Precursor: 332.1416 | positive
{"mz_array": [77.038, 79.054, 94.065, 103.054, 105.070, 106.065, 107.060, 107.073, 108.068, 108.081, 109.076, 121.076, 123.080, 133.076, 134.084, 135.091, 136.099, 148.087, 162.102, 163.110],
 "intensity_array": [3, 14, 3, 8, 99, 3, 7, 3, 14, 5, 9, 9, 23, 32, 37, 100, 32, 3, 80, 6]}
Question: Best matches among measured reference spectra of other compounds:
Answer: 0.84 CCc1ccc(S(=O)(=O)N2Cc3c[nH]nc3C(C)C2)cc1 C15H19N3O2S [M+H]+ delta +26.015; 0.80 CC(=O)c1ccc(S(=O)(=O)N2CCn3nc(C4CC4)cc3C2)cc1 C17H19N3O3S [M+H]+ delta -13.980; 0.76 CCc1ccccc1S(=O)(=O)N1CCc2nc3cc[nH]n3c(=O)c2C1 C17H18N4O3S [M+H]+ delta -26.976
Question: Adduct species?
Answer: [M+H]+
Question: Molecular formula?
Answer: C17H21N3O2S
Question: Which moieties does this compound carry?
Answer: sulfonamide, benzene ring, pyrazole
Question: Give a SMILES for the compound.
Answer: Cc1ccc(C)c(S(=O)(=O)N2CCn3nc4c(c3C2)CCC4)c1
Question: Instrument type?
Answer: Orbitrap ID-X
Question: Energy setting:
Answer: 60% (normalized)
